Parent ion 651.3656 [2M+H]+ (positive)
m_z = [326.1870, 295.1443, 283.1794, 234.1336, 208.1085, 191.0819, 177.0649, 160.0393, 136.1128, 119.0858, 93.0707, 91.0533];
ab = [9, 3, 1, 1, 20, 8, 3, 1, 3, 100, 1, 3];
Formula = C19H23N3O2
Fragments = 326.1870 C19H24N3O2+; 295.1443 C18H19N2O2+; 208.1085 C10H14N3O2+; 191.0819 C10H11N2O2+; 119.0858 C9H11+
Diagnostic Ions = 91.0533 = benzyl/tropylium
Smiles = CCc1ccc(CNC(=O)NCc2cccc(C(=O)NC)c2)cc1
Instrument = Bruker timsTOF Pro 2
Collision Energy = 40 eV
Ccs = 243.8
